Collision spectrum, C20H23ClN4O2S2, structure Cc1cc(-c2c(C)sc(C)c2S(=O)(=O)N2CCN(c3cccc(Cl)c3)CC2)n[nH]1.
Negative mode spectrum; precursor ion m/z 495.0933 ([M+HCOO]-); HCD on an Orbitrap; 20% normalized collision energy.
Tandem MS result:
44.998|13, 94.980|6, 126.010|3, 169.052|3, 191.063|4, 195.068|4, 205.043|4, 255.025|6, 296.051|4, 385.123|3, 449.086|100 C20H22ClN4O2S2-
